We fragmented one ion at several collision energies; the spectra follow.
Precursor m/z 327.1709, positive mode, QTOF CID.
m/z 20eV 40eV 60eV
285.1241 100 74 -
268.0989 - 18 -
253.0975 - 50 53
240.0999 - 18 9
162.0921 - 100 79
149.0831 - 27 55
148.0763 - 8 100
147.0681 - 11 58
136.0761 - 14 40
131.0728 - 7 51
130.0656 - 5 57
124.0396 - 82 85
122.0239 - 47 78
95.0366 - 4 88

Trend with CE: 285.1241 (C16H17N2O3+) dominant early, 148.0763 (C9H10NO+) dominant late.
Question: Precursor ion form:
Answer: [M+H]+
Question: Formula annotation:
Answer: C19H22N2O3
Question: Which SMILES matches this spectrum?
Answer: COc1ccc2c(c1)CCCN2C(=O)c1ccc(OC(C)C)nc1
